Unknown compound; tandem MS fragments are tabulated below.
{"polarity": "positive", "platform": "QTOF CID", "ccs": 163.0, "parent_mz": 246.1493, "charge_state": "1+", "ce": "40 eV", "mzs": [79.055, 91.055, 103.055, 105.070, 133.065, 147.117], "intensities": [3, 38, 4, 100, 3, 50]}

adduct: [M+H-NH3]+
formula: C15H22N2O2
smiles: CC(C)Cc1ccc(CC(=O)N(C)CC(N)=O)cc1
